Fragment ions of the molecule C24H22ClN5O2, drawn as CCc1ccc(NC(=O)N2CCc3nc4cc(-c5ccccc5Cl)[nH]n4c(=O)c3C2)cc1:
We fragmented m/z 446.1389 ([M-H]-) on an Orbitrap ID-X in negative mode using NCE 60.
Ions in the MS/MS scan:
ABUNDANT:
242.037 270.043 299.069 [C15H12ClN4O-]
LESS ABUNDANT:
206.060 216.032 218.012 229.029 255.032 257.035 260.037
